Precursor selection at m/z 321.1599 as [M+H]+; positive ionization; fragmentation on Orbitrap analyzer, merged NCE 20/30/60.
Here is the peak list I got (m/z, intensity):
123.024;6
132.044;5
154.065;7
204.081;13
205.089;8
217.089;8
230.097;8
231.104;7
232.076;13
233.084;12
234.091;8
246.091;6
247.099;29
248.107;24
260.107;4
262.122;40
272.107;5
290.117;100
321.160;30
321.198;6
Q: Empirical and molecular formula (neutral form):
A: C20H20N2O2
Q: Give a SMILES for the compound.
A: COc1cccc(-c2[nH]c3ccccc3c2C2CCC(=O)N2C)c1
